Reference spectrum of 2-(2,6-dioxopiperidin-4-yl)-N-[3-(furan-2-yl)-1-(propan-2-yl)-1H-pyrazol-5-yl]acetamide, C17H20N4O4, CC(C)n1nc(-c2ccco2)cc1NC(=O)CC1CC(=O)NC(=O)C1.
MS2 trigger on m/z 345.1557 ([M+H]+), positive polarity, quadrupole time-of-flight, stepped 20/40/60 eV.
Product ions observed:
{"ms2": [[84.0451, 8, "C4H6NO+"], [95.0133, 5, "C5H3O2+"], [105.0453, 7, "C6H5N2+"], [112.0398, 10, "C5H6NO2+"], [122.0719, 10, "C6H8N3+"], [150.0666, 100, "C7H8N3O+"], [174.0665, 6, "C9H8N3O+"], [176.0459, 9, "C8H6N3O2+"], [244.0737, 7], [285.0987, 9, "C14H13N4O3+"], [303.1093, 64, "C14H15N4O4+"], [345.1562, 47, "C17H21N4O4+"]]}
CCS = 184.3
